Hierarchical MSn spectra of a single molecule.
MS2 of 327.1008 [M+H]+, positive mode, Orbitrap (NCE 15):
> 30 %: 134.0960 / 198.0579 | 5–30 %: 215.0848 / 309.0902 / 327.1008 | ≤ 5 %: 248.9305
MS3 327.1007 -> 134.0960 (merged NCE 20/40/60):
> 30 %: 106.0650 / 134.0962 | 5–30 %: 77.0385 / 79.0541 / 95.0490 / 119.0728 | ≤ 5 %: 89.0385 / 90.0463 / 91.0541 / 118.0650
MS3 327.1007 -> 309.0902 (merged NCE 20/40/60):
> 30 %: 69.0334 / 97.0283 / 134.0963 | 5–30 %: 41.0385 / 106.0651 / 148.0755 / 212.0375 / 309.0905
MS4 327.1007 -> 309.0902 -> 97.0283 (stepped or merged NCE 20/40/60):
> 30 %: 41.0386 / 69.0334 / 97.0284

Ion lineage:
C14H19N2O5S+ -(H2O)-> C14H17N2O4S+ -(C9H12N2O2S)-> C5H5O2+
Formula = C14H18N2O5S
Smiles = CCNS(=O)(=O)c1ccc(CNC(=O)C2(C(=O)O)CC2)cc1
